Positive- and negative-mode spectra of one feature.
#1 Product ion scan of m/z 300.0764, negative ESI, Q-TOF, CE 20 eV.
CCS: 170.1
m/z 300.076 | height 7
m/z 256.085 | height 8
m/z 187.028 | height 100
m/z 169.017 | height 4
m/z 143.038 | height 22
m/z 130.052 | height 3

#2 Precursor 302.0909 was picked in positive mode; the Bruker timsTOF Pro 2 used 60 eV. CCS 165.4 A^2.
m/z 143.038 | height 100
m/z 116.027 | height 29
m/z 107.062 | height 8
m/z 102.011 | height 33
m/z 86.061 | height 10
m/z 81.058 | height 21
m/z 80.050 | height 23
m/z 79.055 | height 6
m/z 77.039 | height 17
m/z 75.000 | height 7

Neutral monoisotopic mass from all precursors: 301.0837 from 300.0764 as [M-H]-, 301.0836 from 302.0909 as [M+H]+.
Formula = C12H16ClN3O4
Fragments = from the [M+H]+ precursor, 143.038 C6H8ClN2+, 86.061 C4H8NO+, 81.058 C5H7N+, 80.050 C5H6N+
Smiles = Cc1nn(CC(=O)N2CCOCC2C(=O)O)c(C)c1Cl
